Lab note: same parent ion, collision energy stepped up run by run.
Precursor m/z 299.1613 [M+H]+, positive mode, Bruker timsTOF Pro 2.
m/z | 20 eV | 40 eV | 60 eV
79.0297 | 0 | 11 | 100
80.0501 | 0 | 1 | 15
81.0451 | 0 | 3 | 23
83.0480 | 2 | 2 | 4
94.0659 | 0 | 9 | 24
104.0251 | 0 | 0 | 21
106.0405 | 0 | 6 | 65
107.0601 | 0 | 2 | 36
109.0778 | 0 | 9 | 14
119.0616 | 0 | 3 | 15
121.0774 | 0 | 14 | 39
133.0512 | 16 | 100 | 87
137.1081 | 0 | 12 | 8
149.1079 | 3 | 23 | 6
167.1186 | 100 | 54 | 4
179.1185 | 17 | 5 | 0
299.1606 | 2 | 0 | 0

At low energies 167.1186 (C9H15N2O+) dominates the spectrum; 79.0297 (C4H3N2+) does so at high energies.
{"fragments": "179.1185 C10H15N2O+, 167.1186 C9H15N2O+, 149.1079 C9H13N2+, 137.1081 C8H13N2+, 133.0512 C6H5N4+, 121.0774 C7H9N2+, 119.0616 C7H7N2+, 109.0778 C6H9N2+", "formula": "C15H18N6O", "smiles": "CCn1cc(C2OCCC2CNc2nccnc2C#N)cn1"}
